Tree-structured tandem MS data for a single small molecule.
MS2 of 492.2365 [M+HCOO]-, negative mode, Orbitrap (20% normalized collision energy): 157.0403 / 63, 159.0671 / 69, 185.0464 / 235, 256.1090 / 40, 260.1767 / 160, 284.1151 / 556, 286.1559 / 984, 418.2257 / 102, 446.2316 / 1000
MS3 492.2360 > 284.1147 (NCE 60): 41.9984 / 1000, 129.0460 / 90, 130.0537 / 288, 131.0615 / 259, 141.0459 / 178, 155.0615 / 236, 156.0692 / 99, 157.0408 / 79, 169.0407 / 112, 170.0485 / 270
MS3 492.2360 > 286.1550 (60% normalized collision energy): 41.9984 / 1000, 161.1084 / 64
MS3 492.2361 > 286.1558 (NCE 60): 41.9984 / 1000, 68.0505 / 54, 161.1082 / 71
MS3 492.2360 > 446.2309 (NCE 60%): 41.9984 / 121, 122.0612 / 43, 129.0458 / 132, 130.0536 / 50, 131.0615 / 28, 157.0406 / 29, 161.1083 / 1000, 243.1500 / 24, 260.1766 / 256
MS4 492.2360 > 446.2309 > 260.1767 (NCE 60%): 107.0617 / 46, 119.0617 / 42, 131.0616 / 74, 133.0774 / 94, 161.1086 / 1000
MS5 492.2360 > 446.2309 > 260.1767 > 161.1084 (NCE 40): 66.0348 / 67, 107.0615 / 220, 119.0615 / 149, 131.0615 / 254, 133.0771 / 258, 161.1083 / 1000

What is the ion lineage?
C25H30N7O4- -(C11H16N2O2)-> C14H14N5O2-
C25H30N7O4- -(C9H10N4O2)-> C16H20N3O2-
C25H30N7O4- -(C9H10N4O2)-> C16H20N3O2-
C25H30N7O4- -(CH2O2)-> C24H28N7O2- -(C9H6N4O)-> C15H22N3O- -(C5H9NO)-> C10H13N2-
formula: C24H29N7O2
smiles: CCCC(NC(=O)Cc1ccc(-n2cnnn2)cc1)C(=O)Nc1cccc(N2CCCC2)c1
